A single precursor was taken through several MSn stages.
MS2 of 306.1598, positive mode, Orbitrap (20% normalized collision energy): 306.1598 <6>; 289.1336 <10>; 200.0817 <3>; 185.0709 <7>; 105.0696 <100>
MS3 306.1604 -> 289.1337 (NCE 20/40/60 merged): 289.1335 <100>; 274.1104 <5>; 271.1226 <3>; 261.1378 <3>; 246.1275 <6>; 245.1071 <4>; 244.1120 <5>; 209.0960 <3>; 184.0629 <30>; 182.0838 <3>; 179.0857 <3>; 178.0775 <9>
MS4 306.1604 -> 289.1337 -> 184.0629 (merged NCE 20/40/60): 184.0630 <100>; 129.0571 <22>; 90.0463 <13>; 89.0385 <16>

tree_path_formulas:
C19H20N3O+ -(H3N)-> C19H17N2O+ -(C8H9)-> C11H8N2O+
Which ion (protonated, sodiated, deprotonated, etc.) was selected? [M+H]+
Composition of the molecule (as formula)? C19H19N3O
Tentative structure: Cc1ccc(CNCc2cccc(Oc3ncccn3)c2)cc1
